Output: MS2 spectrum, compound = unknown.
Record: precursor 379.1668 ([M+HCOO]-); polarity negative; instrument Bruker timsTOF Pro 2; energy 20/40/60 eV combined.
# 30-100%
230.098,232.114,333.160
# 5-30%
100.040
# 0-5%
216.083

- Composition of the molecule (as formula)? C21H22N2O2
- Does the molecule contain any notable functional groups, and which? amide, alcohol, benzene ring, pyridine
- Enter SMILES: Cc1nc2ccccc2c(-c2ccccc2)c1CC(=O)NC(C)CO
